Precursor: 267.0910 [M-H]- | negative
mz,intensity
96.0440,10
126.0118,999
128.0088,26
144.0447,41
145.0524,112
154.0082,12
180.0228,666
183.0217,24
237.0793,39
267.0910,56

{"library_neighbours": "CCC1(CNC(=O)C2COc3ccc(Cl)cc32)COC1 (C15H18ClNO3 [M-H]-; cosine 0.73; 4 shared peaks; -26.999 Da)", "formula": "C13H17ClN2O2", "fragments": "180.0228 C9H7ClNO-; 144.0447 C9H6NO-; 126.0118 C6H5ClN-", "smiles": "CC(C(=O)Nc1cccc(Cl)c1)N1CCOCC1", "instrument": "Bruker timsTOF Pro 2", "collision_energy": "40 eV", "ccs": "164.3"}
